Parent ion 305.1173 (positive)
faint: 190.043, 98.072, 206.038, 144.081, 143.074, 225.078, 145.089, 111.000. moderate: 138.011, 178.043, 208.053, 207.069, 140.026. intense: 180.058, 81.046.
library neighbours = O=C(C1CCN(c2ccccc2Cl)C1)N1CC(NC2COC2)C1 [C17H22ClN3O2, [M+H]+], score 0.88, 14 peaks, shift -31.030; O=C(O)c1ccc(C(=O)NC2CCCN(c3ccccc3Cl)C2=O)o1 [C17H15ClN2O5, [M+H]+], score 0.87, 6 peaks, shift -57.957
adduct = [M+H]+
neutral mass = 304.1091
candidate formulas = C10H14F2N6O3 (+1.6 ppm), C7H19Cl2FN8 (+2.1 ppm), C14H22Cl2N2O (-2.9 ppm), C15H17ClN4O (+3.1 ppm); 50 CHNOPSFCl formulas within 10 ppm
formula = C15H17ClN4O
fragments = 208.053 C11H11ClNO+; 207.069 C11H12ClN2+; 190.043 C11H9ClN+; 180.058 C10H11ClN+; 178.043 C10H9ClN+; 140.026 C7H7ClN+; 138.011 C7H5ClN+; 81.046 C4H5N2+
rdbe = 9
smiles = c1(Cl)ccccc1N1CCC(C(=O)NCc2c[nH]cn2)C1
instrument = Bruker timsTOF Pro 2
collision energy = 40 eV
ccs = 171.7
